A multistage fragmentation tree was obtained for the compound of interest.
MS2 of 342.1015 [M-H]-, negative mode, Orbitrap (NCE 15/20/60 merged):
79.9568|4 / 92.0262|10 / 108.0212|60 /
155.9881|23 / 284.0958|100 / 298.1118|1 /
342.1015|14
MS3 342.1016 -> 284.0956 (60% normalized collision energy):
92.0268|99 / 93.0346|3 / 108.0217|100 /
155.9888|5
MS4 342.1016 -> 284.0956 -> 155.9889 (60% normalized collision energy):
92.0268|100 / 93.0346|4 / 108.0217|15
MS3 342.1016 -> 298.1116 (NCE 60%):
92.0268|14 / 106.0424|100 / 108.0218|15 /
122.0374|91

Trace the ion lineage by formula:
C15H20NO6S- -(C2H2O2)-> C13H18NO4S- -(C7H14NO)-> C6H4O3S-
C15H20NO6S- -(CO2)-> C14H20NO4S-
1. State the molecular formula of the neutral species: C15H21NO6S
2. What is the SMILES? CN(CC1CCOCC1)S(=O)(=O)c1ccc(OCC(=O)O)cc1
